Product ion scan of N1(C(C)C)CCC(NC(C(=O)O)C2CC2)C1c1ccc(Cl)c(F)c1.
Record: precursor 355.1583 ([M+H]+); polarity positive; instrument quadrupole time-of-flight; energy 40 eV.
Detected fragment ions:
peak_mz = [72.081, 99.044, 134.053, 143.006, 146.053, 148.068, 157.022, 162.071, 163.079, 169.022, 172.033, 181.022, 183.038, 184.032, 186.047, 196.033, 197.041, 198.048, 240.095]
int = [6, 4, 6, 12, 15, 3, 4, 3, 16, 9, 9, 12, 3, 3, 4, 6, 7, 100, 13]
assignment = ["C4H10N+", "C5H7O2+", "C9H7F+", "C7H5ClF+", "C10H7F+", "C10H9F+", "C8H7ClF+", "C10H9FN+", "C10H10FN+", "C9H7ClF+", "C8H8ClFN+", "C10H7ClF+", "C10H9ClF+", "C9H8ClFN+", "C9H10ClFN+", "C10H8ClFN+", "", "C10H10ClFN+", "C13H16ClFN+"]
CCS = 184.8
